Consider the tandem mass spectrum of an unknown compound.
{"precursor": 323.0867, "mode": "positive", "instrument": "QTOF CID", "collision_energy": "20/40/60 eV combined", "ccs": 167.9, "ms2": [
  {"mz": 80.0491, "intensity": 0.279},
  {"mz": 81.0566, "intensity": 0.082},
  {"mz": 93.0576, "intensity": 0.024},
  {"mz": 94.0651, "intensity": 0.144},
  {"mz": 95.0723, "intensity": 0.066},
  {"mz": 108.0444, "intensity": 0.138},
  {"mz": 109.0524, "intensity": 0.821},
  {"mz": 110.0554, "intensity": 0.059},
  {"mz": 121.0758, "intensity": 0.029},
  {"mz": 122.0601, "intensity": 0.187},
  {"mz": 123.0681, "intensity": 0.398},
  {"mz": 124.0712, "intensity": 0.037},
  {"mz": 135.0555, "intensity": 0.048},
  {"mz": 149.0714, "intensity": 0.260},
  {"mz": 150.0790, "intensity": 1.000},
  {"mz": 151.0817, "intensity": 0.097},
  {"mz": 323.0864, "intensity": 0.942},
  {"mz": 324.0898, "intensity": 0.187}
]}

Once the [M+H]+ adduct is accounted for, M = 323.0867 - 1.0073 = 322.0794 Da.
Accurate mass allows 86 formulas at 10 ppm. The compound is C15H15FN2O3S (+2.1 ppm, 9 rings plus double bonds).
Major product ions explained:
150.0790 C8H10N2O+, loss of C7H6FO2S
149.0714 C8H9N2O+, loss of C7H7FO2S
123.0681 C7H9NO+, loss of C8H7FNO2S
122.0601 C7H8NO+, loss of C8H8FNO2S
109.0524 C6H7NO+, loss of C9H9FNO2S
94.0651 C6H8N+, loss of C9H8FNO3S
80.0491 C5H6N+, loss of C10H10FNO3S
Rough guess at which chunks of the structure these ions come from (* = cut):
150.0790 *N1CCOc2nc(C)ccc21
149.0714 *N1CCOc2nc(C)ccc21
123.0681 *COc1nc(C)ccc1*
122.0601 *COc1nc(C)ccc1*
Structure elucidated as c1cc2c(nc1C)OCCN2S(=O)(=O)c1cc(C)ccc1F; its formula is C15H15FN2O3S.
